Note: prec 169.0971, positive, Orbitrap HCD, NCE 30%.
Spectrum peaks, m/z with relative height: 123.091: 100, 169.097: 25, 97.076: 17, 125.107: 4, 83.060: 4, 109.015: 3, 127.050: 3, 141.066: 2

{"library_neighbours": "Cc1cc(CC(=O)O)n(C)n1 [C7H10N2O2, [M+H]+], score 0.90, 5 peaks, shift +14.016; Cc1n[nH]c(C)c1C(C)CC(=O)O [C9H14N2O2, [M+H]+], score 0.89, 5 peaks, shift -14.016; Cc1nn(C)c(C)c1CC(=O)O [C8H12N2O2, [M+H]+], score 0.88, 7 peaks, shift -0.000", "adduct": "[M+H]+", "neutral_mass": "168.0899", "candidate_formulas": "C8H12N2O2 (-0.3 ppm)", "formula": "C8H12N2O2", "fragments": "125.107 C7H13N2+; 123.091 C7H11N2+; 97.076 C5H9N2+; 83.060 C4H7N2+", "rdbe": "4", "smiles": "[nH]1nc(C)c(C(C)C(=O)O)c1C", "name": "2-(3,5-dimethyl-1H-pyrazol-4-yl)propanoic acid"}
